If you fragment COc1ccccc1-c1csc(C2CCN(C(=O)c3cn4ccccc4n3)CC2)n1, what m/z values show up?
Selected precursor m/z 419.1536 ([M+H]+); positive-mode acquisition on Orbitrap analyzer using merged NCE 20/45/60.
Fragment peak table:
TALL, over 30%: 163.0501. MEDIUM, 5 to 30%: 117.0445, 135.0551, 419.1538. SHORT, up to 5%: 90.0336.
